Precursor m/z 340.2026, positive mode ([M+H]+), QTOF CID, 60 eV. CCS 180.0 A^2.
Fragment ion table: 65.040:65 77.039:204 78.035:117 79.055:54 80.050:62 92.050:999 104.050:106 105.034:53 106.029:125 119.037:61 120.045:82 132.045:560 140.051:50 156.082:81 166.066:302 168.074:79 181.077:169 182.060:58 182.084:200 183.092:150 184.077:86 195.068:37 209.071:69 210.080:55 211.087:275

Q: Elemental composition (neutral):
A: C20H25N3O2
Q: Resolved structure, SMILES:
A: C(Nc1ccccc1C(=O)NCC1CCCCC1O)c1cccnc1
